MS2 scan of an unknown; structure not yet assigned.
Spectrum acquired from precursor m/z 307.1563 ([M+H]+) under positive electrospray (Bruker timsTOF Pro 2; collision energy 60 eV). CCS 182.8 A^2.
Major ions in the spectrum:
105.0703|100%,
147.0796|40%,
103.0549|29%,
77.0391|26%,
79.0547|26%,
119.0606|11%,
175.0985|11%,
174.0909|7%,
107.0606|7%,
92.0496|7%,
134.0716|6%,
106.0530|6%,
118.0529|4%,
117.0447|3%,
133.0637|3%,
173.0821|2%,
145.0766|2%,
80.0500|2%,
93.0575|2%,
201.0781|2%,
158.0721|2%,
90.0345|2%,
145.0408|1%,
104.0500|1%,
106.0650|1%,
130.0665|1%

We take [M+H]+, so the intact neutral weighs 307.1563 - 1.0073 = 306.1490 Da.
27 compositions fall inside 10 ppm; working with C18H18N4O (+3.1 ppm; RDBE 12).
Given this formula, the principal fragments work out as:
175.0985 C9H11N4+, loss of C9H8O
105.0703 C8H9+, loss of C10H10N4O
103.0549 C8H7+, loss of C10H12N4O
92.0496 C6H6N+, loss of C12H13N3O
79.0547 C6H7+, loss of C12H12N4O
77.0391 C6H5+, loss of C12H14N4O; phenyl
Substructure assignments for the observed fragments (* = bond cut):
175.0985 *Nc1cccc(-c2n[nH]c(C)n2)c1
105.0703 *C(C)c1ccccc1
103.0549 *C(C)c1ccccc1
92.0496 *Nc1cccc(*)c1
Best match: c1ccccc1C(C)C(=O)Nc1cccc(-c2n[nH]c(C)n2)c1 [C18H18N4O]
